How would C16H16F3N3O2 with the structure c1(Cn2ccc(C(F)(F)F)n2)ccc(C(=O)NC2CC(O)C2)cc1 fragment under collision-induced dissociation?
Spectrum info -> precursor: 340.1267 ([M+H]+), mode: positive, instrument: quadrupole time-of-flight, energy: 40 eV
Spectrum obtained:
91.055 10 C7H7+
105.071 26
106.066 95 C7H8N+
132.081 28
134.061 100 C8H8NO+
187.067 14
225.064 20 C11H8F3N2+
253.059 38 C12H8F3N2O+
